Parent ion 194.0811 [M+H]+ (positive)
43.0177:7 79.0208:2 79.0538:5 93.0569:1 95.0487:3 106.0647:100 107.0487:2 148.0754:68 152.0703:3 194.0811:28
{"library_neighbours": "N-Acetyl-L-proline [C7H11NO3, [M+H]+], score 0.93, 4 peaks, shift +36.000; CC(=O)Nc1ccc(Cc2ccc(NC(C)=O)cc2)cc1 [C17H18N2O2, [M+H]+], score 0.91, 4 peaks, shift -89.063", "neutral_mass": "193.0739", "formula": "C10H11NO3", "class": "Benzenoids > Benzene and substituted derivatives", "smiles": "CC(=O)Nc1ccc(CC(=O)O)cc1", "name": "actarit", "instrument": "Orbitrap ID-X", "collision_energy": "stepped or merged NCE 20/30/60"}
